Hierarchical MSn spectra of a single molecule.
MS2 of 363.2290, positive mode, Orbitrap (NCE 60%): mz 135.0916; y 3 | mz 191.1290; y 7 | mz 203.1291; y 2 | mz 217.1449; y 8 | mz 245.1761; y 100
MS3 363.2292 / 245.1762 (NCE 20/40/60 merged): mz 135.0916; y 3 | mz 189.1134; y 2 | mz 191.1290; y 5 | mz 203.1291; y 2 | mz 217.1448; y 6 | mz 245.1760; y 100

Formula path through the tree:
C21H27N6+, minus C7H6N2 gives C14H21N4+
{"adduct": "[M+H]+", "formula": "C21H26N6", "smiles": "c1ccc2c(c1)ncn2CC1CCCN1c1cc(N2CCCCC2)ncn1", "name": "1-({1-[6-(piperidin-1-yl)pyrimidin-4-yl]pyrrolidin-2-yl}methyl)-1H-1,3-benzodiazole"}
